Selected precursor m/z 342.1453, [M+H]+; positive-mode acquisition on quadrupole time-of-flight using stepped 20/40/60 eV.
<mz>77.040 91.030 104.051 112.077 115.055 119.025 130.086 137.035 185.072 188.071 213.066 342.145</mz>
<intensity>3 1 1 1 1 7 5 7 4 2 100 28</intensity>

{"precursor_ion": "C18H20N3O4+", "diagnostic_ions": "77.040 = phenyl", "formula": "C18H19N3O4", "rdbe": "11", "groups": "carboxylic acid, urea, benzene ring, pyridine, piperidine", "smiles": "c1ccc(Oc2cc(NC(=O)N3CCC(C(=O)O)CC3)ccn2)cc1"}
